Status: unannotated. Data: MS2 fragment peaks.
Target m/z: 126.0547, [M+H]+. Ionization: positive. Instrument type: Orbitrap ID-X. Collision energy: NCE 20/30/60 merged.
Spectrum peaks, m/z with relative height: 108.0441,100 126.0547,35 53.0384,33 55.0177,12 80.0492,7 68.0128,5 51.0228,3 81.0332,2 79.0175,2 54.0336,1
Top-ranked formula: C6H7NO2
Structural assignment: OCc1ccc(O)cn1
Record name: 6-(hydroxymethyl)pyridin-3-ol
What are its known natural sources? Codonopsis pilosula
